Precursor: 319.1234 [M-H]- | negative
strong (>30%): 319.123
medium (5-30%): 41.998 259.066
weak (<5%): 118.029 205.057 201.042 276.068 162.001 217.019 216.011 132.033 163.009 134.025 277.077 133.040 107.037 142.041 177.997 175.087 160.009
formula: C15H20N4O2S
fragments: 276.068 C12H12N4O2S-; 259.066 C12H11N4OS-; 201.042 C9H5N4O2-; 41.998 CNO-
diagnostic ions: 41.998 = cyanate
smiles: CCCSc1n[nH]c(=O)nc1Nc1ccccc1OC(C)C
name: 5-(2-isopropoxyanilino)-6-(propylsulfanyl)-1,2,4-triazin-3(2H)-one
instrument: Orbitrap ID-X
collision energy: NCE 20/45/60 merged
